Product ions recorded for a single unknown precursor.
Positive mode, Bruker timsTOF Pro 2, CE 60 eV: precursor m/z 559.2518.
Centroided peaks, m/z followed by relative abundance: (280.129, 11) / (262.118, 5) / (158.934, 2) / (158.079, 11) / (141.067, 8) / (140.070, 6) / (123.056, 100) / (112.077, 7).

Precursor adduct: [2M+H]+
Neutral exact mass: 279.1219
Molecular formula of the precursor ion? C26H35N6O8+
Fragment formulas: 280.129 C13H18N3O4+, 158.079 C7H12NO3+, 140.070 C7H10NO2+, 123.056 C6H7N2O+, 112.077 C6H10NO+
Formula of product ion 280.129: C13H18N3O4+
Empirical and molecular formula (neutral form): C13H17N3O4
Rings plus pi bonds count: 7
What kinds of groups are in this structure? carboxylic acid; amide; pyrrolidine; pyrazole
Proposed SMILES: Cc1n[nH]c(C(=O)N2CC3COCC3(C(=O)O)C2)c1C
